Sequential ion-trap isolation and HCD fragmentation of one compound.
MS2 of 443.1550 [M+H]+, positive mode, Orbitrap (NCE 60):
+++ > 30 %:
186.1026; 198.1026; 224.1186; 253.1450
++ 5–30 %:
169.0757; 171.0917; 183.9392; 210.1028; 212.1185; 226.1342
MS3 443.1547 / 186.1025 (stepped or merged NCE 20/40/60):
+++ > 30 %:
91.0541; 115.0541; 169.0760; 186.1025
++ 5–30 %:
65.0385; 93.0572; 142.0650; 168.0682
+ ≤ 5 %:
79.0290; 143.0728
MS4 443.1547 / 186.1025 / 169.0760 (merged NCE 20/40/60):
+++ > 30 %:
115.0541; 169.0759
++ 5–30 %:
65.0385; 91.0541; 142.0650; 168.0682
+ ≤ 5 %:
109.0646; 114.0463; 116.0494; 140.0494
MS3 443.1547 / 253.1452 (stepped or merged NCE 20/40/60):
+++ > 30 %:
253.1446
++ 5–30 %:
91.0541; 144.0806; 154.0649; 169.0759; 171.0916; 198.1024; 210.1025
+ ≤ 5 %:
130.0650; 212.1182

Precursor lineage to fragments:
C22H24FN4O3S+, minus C11H12FNO3S gives C11H12N3+, minus H3N gives C11H9N2+
C22H24FN4O3S+, minus C7H7FO3S gives C15H17N4+
Suggest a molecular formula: C22H23FN4O3S. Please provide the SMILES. COc1ccc(F)cc1S(=O)(=O)N1CCN(c2ccc(-c3ccccc3C)nn2)CC1.
